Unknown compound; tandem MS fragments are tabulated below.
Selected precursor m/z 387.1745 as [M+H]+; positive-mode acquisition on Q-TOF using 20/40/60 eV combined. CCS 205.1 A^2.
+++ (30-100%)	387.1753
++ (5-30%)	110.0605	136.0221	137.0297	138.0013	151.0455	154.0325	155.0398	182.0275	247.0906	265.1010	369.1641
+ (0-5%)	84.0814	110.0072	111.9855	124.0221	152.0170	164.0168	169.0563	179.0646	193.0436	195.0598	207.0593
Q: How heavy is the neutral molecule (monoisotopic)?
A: 386.1664
Q: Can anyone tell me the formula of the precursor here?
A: C21H27N2O3S+
Q: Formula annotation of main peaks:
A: 182.0275 C8H8NO2S+, 151.0455 C8H9NS+, 137.0297 C7H7NS+
Q: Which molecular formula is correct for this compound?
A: C21H26N2O3S
Q: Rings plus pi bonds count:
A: 10
Q: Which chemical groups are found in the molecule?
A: amide; benzene ring; piperidine; thiazole
Q: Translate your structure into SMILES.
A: Cc1ccc(C)c(OC2CCN(C(=O)c3cnc(C4CCCO4)s3)CC2)c1
Q: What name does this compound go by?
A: 4-(2,5-dimethylphenoxy)-1-[2-(oxolan-2-yl)-1,3-thiazole-5-carbonyl]piperidine
